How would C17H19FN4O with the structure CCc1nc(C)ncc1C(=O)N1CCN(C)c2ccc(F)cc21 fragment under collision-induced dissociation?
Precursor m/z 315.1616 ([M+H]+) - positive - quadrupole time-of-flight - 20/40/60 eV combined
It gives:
# above 30% of base peak
149.0705, 315.1621
# 5-30%
80.0506, 108.0454, 110.0611, 150.0678, 151.0874, 165.0831, 167.0989, 229.1139, 257.1094, 274.1358
# below 5%
121.0771, 164.0753, 199.0673, 245.1084
Collision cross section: 171.7
